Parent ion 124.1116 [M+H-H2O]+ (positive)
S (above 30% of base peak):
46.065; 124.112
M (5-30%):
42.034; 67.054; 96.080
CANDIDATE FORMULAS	C8H15NO (-3.4 ppm)
FORMULA	C8H15NO
FRAGMENTS	96.080 C6H10N+, 67.054 C5H7+, 42.034 C2H4N+
CLASS	Alkaloids and derivatives / Tropane alkaloids
NP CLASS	Alkaloids; Ornithine alkaloids
SMILES	C1C(O)CC2CCC1N2C
NAME	Tropine
MAIN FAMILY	Solanaceae
INSTRUMENT	Orbitrap ID-X
COLLISION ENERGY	NCE 20%
